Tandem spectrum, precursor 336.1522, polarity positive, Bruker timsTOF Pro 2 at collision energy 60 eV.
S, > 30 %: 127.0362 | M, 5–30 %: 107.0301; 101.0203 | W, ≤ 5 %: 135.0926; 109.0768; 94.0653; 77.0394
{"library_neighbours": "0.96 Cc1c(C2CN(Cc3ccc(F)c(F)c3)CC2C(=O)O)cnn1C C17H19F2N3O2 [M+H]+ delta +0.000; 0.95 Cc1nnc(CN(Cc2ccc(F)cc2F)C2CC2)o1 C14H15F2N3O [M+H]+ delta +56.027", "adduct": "[M+H]+", "candidate_formulas": "C19H23ClFNO (-0.9 ppm), C17H19F2N3O2 (+1.2 ppm), C14H23ClF5N (+3.0 ppm), C19H26ClNS (-7.5 ppm); 46 CHNOPSFCl formulas within 10 ppm", "formula": "C17H19F2N3O2", "precursor_ion": "C17H20F2N3O2+", "smiles": "Cc1c(C2CN(Cc3cc(F)cc(F)c3)CC2C(=O)O)cnn1C"}
